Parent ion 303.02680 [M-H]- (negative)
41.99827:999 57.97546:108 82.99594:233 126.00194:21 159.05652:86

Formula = C14H12N2O2S2
Fragments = 82.99594 C4H3S-, 57.97546 CNS-, 41.99827 CNO-
Diagnostic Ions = 41.99827 = cyanate
Name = N-[(3-acetylphenyl)carbamothioyl]thiophene-2-carboxamide
Smiles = CC(=O)c1cccc(NC(=S)NC(=O)c2cccs2)c1
Instrument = Orbitrap ID-X
Collision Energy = 60% (normalized)
